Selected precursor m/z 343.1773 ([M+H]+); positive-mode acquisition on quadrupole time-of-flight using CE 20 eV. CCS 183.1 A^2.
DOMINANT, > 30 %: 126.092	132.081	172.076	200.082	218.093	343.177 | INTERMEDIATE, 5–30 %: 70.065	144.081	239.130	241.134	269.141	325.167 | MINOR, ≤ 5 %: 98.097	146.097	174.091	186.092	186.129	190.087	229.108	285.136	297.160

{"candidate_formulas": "C11H28ClN6O2P (+0.1 ppm), C18H22N4O3 (+2.4 ppm), C17H27ClN2O3 (-2.9 ppm), C13H28F2N4S2 (-6.8 ppm); 46 CHNOPSFCl formulas within 10 ppm", "formula": "C18H22N4O3", "fragments": "325.167 C18H21N4O2+, 218.093 C11H12N3O2+, 200.082 C11H10N3O+, 126.092 C7H12NO+, 70.065 C4H8N+", "name": "3-{N-cyclopropyl-1-[5-methyl-1-(4-methylphenyl)-1H-1,2,3-triazol-4-yl]formamido}-2-methylpropanoic acid", "smiles": "Cc1ccc(-n2nnc(C(=O)N(CC(C)C(=O)O)C3CC3)c2C)cc1"}
